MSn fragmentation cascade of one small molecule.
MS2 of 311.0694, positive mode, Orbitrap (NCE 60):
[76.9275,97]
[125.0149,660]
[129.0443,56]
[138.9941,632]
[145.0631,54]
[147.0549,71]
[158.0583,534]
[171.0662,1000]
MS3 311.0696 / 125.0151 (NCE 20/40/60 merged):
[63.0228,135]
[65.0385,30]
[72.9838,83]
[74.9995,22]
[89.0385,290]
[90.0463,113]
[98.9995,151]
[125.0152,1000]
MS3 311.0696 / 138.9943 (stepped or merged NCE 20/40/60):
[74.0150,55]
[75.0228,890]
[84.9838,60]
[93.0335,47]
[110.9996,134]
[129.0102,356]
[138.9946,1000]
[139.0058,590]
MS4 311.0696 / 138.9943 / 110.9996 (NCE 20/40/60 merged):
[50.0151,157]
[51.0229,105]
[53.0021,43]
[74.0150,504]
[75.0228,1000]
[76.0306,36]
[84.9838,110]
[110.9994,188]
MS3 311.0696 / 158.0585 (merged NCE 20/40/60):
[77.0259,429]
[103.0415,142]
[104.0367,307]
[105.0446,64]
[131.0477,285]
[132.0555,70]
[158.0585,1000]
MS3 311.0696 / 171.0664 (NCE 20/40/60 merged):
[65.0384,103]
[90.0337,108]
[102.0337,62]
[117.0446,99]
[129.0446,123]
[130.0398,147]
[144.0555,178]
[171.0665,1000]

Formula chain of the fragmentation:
C16H12ClN4O+, minus C9H6N4O gives C7H6Cl+
C16H12ClN4O+, minus C9H8N4 gives C7H4ClO+, minus CO gives C6H4Cl+
C16H12ClN4O+, minus C8H6ClO gives C8H6N4+
C16H12ClN4O+, minus C7H5ClO gives C9H7N4+
- Anyone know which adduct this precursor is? [M+H]+
- Empirical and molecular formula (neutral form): C16H11ClN4O
- Name: 1-(4-chlorophenyl)-2-(4H-[1,2,4]triazolo[1,5-a]benzimidazol-4-yl)ethanone
- What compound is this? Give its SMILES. O=C(Cn1c2ccccc2n2ncnc12)c1ccc(Cl)cc1
